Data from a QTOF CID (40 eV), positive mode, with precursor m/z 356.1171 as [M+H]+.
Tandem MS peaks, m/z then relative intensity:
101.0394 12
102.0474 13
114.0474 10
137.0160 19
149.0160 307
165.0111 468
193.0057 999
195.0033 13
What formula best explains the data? C19H18ClN3O2. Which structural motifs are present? amide, aniline nitrogen, benzene ring, pyridine, piperazine, aryl chloride. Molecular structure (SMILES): O=C(C1=Cc2cc(Cl)ccc2OC1)N1CCN(c2ccccn2)CC1.
